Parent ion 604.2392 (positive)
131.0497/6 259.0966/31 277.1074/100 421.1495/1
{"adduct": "[M+NH4]+", "neutral_mass": "586.2050", "formula": "C30H34O12", "precursor_ion": "C30H38NO12+", "fragments": "277.1074 C15H17O5+, 259.0966 C15H15O4+, 131.0497 C9H7O+", "class": "Phenylpropanoids and polyketides > Cinnamic acids and derivatives > Cinnamic acid esters", "smiles": "CC1OC(OCC2OC(OC(=O)C=Cc3ccccc3)C(O)C(O)C2O)C(OC(=O)C=Cc2ccccc2)C(O)C1O", "instrument": "Orbitrap ID-X", "collision_energy": "NCE 15%"}
